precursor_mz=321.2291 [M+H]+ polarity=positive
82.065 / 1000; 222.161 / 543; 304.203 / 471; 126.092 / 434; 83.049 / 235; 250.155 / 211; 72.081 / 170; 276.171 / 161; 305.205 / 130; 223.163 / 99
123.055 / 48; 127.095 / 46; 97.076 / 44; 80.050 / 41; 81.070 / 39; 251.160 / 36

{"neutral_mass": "320.2212", "formula": "C17H28N4O2", "fragments": "304.203 C17H26N3O2+, 276.171 C15H22N3O2+, 250.155 C13H20N3O2+, 222.161 C12H20N3O+, 126.092 C7H12NO+, 83.049 C5H7O+, 82.065 C5H8N+, 72.081 C4H10N+", "smiles": "C(c1nc(C2CCC2)no1)C1CCN(C(=O)C(C)(C)CN)CC1", "instrument": "Bruker timsTOF Pro 2", "collision_energy": "40 eV", "ccs": "180.5"}
